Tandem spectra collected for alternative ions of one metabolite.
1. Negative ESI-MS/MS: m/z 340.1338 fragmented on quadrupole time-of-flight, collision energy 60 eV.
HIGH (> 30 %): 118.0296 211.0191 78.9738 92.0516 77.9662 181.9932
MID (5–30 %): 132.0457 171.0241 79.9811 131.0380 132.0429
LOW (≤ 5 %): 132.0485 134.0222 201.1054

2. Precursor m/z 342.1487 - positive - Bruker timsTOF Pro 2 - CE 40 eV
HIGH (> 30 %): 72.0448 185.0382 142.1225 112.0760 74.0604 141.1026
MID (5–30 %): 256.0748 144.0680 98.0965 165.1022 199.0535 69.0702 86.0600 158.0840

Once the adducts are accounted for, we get 341.1411 from 340.1338 as [M-H]-, 341.1414 from 342.1487 as [M+H]+.
Formula	C15H23N3O4S
Fragments	from the [M-H]- precursor, 211.0191 C8H7N2O3S-, 118.0296 C7H4NO-, 92.0516 C6H6N-, 78.9738 HNO2S-, 77.9662 NO2S-
Smiles	CCC1(C)COCCN1CC(=O)Nc1ccc(S(N)(=O)=O)cc1
